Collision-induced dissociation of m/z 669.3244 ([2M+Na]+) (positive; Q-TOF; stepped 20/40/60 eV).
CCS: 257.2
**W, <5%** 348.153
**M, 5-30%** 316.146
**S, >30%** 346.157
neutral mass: 323.1667
formula: C16H25N3O2S
